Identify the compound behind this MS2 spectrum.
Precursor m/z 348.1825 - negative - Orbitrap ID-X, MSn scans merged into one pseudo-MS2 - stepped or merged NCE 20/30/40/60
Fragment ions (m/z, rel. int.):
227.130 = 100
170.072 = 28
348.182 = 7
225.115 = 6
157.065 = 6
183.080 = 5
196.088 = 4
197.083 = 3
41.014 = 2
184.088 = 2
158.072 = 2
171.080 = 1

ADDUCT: [M-H]-
FORMULA: C20H23N5O
SMILES: Cc1cc(C(=O)N2CCC(c3nc(-c4ccccc4)n[nH]3)CC2)c(C)[nH]1
